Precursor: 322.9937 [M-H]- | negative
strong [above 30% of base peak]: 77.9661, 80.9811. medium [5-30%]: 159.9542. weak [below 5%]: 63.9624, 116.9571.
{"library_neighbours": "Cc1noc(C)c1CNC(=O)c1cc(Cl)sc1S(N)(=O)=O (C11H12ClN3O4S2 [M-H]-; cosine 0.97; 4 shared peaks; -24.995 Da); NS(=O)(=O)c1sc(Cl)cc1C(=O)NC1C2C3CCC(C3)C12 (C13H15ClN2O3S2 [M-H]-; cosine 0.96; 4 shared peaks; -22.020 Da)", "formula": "C10H13ClN2O4S2", "fragments": "159.9542 C4H2NO2S2-, 80.9811 C4HS-, 77.9661 NO2S-", "rdbe": "5", "smiles": "NS(=O)(=O)c1sc(Cl)cc1C(=O)NCC1CCCO1", "instrument": "Bruker timsTOF Pro 2", "collision_energy": "60 eV", "ccs": "164.9"}
